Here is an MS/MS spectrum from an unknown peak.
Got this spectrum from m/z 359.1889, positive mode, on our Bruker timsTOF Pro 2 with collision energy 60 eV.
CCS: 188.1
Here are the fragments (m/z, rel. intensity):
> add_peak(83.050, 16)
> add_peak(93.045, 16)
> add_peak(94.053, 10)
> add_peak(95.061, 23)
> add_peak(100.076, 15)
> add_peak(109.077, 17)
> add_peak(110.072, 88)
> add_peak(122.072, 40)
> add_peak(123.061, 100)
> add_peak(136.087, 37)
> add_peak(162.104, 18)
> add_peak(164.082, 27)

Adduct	[M+H]+
Formula	C19H23FN4O2
Smiles	Cc1ccc(F)c(CC(=O)NC2CCOCC2Nc2ccnc(C)n2)c1
